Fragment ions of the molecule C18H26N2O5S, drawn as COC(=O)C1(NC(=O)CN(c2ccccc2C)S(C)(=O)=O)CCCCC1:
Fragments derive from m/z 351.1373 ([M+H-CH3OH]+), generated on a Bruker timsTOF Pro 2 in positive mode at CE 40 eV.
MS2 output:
         m/z        Abund   assignment
    120.0811          100      C8H10N+
    119.0727           71       C8H9N+
    118.0666           29       C8H8N+
    107.0739           18       C7H9N+
    198.0619           15
    198.0531           10
     98.0962            9      C6H12N+
    107.0710            8
CCS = 176.5
